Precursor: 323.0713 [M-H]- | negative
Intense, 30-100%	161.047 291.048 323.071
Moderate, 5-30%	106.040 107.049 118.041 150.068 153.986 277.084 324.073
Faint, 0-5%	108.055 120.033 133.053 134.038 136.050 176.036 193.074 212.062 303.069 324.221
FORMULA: C14H14ClFN4O2
SMILES: COC1CC(c2ncn[nH]2)N(C(=O)c2cccc(F)c2Cl)C1
INSTRUMENT: Bruker timsTOF Pro 2
COLLISION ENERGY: stepped 20/40/60 eV
CCS: 177.5
